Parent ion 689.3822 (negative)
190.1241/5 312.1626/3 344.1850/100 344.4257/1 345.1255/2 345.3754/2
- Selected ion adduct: [2M-H]-
- What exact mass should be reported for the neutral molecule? 345.1940
- Assigned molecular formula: C20H27NO4
- MS2 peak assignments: 344.1850 C20H26NO4-; 190.1241 C12H16NO-
- Notes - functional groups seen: carboxylic acid; amide; methoxy; benzene ring
- What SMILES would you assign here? COc1ccccc1C1(CNC(=O)C2CCC(C(=O)O)C2)CCCC1
- MS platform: Bruker timsTOF Pro 2
- CE: stepped 20/40/60 eV
- CCS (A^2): 264.8
